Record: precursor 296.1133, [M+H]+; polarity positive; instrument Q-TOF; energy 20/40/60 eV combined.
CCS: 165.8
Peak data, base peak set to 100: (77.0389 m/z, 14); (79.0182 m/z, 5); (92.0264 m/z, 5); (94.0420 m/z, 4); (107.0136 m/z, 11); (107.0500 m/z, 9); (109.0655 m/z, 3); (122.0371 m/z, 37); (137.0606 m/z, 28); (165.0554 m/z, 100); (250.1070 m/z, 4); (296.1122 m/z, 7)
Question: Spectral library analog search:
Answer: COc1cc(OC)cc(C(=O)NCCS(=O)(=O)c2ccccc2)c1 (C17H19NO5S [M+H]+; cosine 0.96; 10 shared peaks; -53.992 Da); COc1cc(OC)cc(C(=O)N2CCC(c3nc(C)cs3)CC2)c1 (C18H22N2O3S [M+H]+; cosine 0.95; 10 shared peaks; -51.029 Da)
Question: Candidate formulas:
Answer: C14H17NO6 (+1.5 ppm), C11H18FNO7 (-2.4 ppm), C7H15ClFN9O (-4.0 ppm), C13H12F3N5 (+5.2 ppm); 28 CHNOPSFCl formulas within 10 ppm
Question: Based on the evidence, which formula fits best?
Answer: C14H17NO6
Question: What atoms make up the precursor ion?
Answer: C14H18NO6+
Question: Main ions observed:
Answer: 165.0554 C9H9O3+, 137.0606 C8H9O2+, 122.0371 C7H6O2+, 107.0500 C7H7O+, 77.0389 C6H5+
Question: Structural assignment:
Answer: COc1cc(OC)cc(C(=O)N2CCOC(C(=O)O)C2)c1
